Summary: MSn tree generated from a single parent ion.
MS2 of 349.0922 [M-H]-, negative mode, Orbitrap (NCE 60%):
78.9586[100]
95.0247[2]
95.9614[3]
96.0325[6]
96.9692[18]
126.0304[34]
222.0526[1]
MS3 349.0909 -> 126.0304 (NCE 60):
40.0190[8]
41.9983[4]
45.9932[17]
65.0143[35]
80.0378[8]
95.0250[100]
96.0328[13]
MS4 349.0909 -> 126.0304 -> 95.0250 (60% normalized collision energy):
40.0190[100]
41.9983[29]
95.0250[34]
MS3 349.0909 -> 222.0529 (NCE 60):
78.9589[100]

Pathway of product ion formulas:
C11H18N4O7P- -(C7H14NO5P)-> C4H4N3O2- -(HNO)-> C4H3N2O-
C11H18N4O7P- -(C4H5N3O2)-> C7H13NO5P-
- Molecular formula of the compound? C11H19N4O7P
- Enter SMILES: Cc1ncc([N+](=O)[O-])n1CC(CN1CCOCC1)OP(=O)(O)O
- Compound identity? Dextrorotation nimorazole phosphate ester
